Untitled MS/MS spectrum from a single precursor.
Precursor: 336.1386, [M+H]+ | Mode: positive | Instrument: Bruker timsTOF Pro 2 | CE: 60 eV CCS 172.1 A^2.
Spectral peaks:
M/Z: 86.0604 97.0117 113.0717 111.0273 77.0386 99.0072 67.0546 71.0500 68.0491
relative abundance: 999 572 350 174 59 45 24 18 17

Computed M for [M+H]+: 336.1386 - 1.0073 = 335.1313
Accurate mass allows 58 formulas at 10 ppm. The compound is C16H21N3O3S (+2.9 ppm, 8 rings plus double bonds).
Here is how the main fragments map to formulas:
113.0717 C5H9N2O+, loss of C11H13NO2S
111.0273 C6H7S+, loss of C10H15N3O3
97.0117 C5H5S+, loss of C11H17N3O3
86.0604 C4H8NO+, loss of C12H14N2O2S
Fragment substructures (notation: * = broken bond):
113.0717 *c1nnc(C(C)C)o1
111.0273 *CCc1ccsc1
97.0117 *Cc1ccsc1
86.0604 *C1COCCN1*
Verdict: CC(C)c1nnc(C2COCCN2C(=O)CCc2ccsc2)o1 (formula C16H21N3O3S).
